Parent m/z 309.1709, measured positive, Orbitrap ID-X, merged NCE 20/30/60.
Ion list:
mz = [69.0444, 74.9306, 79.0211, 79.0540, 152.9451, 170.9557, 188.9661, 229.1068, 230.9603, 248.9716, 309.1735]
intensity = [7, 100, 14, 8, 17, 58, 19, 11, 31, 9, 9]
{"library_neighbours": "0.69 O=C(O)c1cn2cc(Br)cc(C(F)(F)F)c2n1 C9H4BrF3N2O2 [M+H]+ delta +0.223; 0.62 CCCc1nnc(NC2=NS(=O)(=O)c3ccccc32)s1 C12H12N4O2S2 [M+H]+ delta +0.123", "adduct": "[M+H-H2O]+", "formula": "C18H22N4O2", "fragments": "79.0540 C6H7+, 69.0444 C3H5N2+", "smiles": "O=C(NC1CC(Cn2cccn2)CC1O)c1ccnc2c1CCC2"}
